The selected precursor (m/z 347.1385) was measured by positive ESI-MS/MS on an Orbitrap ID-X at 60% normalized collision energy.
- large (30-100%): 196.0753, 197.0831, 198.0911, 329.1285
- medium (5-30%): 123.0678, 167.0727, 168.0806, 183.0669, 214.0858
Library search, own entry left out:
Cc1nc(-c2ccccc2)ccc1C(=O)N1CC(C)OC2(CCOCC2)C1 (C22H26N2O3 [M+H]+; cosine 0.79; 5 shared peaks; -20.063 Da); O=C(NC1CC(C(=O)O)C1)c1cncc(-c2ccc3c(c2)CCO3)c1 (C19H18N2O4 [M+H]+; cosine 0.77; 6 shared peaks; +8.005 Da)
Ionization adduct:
[M+H]+
Formula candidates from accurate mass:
C18H22ClF3O (+0.3 ppm), C11H24F2N4O2S2 (+1.0 ppm), C21H18N2O3 (-1.5 ppm), C12H24ClFN2O6 (+1.5 ppm), C12H20FN6O3P (-1.8 ppm); 41 CHNOPSFCl formulas within 5 ppm
Candidate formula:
C21H18N2O3
Formula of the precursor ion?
C21H19N2O3+
For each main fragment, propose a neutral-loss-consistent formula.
198.0911 C13H12NO+; 197.0831 C13H11NO+; 196.0753 C13H10NO+
Moieties:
amide; phenol; benzene ring; pyridine
Compound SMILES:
c1ccc(C)c(NC(=O)c2cncc(-c3ccc4c(c3)CCO4)c2)c1O
